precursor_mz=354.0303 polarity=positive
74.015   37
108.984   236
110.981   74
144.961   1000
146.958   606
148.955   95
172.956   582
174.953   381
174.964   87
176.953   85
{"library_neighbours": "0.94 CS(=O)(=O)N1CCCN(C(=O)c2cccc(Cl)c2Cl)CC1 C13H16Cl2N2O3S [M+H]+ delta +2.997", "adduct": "[M+H]+", "neutral_mass": "353.0222", "candidate_formulas": "C10H2F3N9O3 (-0.7 ppm), C16H13Cl2NO4 (+2.4 ppm), C9H12ClN5O6S (+9.5 ppm), C9H18ClFNO6PS (-9.9 ppm); 126 CHNOPSFCl formulas within 10 ppm", "formula": "C16H13Cl2NO4", "groups": "ester; amide; methoxy; benzene ring; aryl chloride", "name": "methyl 2-[3-(2,5-dichlorobenzamido)phenoxy]acetate", "smiles": "COC(=O)COc1cccc(NC(=O)c2cc(Cl)ccc2Cl)c1", "instrument": "Bruker timsTOF Pro 2", "collision_energy": "60 eV", "ccs": "176.8"}
